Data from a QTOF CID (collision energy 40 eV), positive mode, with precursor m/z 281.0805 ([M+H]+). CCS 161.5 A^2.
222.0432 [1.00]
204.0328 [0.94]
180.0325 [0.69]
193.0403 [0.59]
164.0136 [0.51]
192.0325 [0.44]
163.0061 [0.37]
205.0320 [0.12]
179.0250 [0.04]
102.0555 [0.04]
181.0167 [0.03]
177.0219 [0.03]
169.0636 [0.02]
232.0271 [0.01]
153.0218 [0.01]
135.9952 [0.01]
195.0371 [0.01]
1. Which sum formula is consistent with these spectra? C12H13ClN4O2
2. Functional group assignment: amide; alcohol; pyridine; aryl chloride
3. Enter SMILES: CNC(=O)C(O)CNc1ccc2cc(Cl)cnc2n1
